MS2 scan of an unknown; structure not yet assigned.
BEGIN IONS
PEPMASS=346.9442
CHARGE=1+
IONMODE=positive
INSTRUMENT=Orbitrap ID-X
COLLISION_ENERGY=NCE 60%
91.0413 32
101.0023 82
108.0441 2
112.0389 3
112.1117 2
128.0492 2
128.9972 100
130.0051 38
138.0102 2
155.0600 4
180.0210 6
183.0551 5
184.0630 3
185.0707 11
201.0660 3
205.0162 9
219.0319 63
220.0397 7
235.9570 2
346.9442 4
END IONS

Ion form [M+H]+; neutral M computed as 346.9442 - 1.0073 = 345.9369.
The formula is C11H8ClIN2O (-0.2 ppm, RDBE 8).
With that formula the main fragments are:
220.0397 C11H9ClN2O+, loss of an iodine radical (I)
219.0319 C11H8ClN2O+, loss of hydrogen iodide (HI)
205.0162 C10H6ClN2O+, loss of CH3I
185.0707 C11H9N2O+, loss of ClI
130.0051 C5H5ClNO+, loss of C6H4IN
128.9972 C5H4ClNO+, loss of C6H5IN
91.0413 C6H5N+, loss of C5H4ClINO
Interpreted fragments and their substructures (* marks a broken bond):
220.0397 *c1ccc(Oc2ccnc(Cl)c2)c(C)n1
219.0319 *c1ccc(Oc2ccnc(Cl)c2)c(C)n1
205.0162 *c1ccc(Oc2ccnc(Cl)c2)c(*)n1
185.0707 *c1cc(Oc2ccc(*)nc2C)ccn1
On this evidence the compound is 3-((2-chloropyridin-4-yl)oxy)-6-iodo-2-methylpyridine (C11H8ClIN2O), SMILES Cc1nc(I)ccc1Oc1ccnc(Cl)c1.
